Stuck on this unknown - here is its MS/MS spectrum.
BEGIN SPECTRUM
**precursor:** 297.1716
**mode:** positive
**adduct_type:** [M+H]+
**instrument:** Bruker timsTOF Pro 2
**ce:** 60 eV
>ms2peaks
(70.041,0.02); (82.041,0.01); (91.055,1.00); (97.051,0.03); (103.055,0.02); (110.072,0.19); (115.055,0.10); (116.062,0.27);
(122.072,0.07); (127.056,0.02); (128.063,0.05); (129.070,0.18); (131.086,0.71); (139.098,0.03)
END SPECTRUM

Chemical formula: C17H20N4O. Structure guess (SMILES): O=C(NCc1nncn1C1CC1)C1CCCc2ccccc21.
